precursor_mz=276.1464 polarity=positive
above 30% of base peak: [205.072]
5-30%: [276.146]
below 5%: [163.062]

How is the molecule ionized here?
[M+H]+
Empirical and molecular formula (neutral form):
C13H17N5O2
Elucidated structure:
COc1ccc2nnc(CCC(=O)N3CCCC3)n2n1
Instrument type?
Orbitrap ID-X
Which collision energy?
NCE 20%
